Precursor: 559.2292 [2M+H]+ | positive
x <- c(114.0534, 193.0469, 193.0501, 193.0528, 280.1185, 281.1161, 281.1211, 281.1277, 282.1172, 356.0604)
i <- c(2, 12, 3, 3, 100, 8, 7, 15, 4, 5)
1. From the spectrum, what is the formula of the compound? C14H17NO5
2. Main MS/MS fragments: 280.1185 C14H18NO5+
3. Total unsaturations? 7
4. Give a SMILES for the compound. COc1cc(C(=O)N2CCOCC2)cc2c1OCCO2
5. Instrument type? Bruker timsTOF Pro 2
6. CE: 40 eV
7. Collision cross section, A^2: 226.3
